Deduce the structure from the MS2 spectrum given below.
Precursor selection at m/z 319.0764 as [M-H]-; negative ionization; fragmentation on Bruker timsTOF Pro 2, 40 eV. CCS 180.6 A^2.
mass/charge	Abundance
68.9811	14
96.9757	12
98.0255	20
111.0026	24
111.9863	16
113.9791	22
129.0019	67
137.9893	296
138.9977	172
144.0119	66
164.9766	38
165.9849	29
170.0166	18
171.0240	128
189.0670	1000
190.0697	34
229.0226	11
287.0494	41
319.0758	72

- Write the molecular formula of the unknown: C15H16N2O4S
- Best-matching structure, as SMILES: COC(=O)Cc1csc(NC(=O)C(OC)c2ccccc2)n1
